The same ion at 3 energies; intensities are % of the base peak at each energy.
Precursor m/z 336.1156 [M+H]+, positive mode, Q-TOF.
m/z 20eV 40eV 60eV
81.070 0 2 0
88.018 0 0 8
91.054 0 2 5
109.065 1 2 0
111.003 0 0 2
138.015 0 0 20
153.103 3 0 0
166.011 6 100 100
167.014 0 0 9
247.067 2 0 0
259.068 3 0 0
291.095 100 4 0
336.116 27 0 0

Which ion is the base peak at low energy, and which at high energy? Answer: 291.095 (C15H13F2N2O2+) and 166.011 (C8H2F2NO+), respectively.
Question: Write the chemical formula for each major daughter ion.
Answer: 291.095 C15H13F2N2O2+, 166.011 C8H2F2NO+, 138.015 C7H2F2N+
Question: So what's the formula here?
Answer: C16H15F2N3O3
Question: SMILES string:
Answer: N#Cc1cc(F)c(C(=O)N2CC3COCCC3(C(N)=O)C2)c(F)c1
